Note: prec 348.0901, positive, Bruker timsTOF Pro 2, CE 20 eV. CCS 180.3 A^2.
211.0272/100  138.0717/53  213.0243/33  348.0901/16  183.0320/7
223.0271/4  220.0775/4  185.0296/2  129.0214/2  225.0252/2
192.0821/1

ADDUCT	[M+H]+
FORMULA	C17H15ClFN3O2
SMILES	Cc1ccc(N2CC(C(=O)Nc3ccc(Cl)cn3)CC2=O)c(F)c1
